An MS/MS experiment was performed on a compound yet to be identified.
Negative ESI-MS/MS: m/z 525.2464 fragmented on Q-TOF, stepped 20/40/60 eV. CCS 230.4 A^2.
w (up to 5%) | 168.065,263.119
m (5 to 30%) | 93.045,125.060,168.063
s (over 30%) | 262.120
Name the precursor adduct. [2M-H]-. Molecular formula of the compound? C13H17N3O3. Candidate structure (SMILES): O=C(Nc1cccnc1)NC1CCC(C(=O)O)CC1.
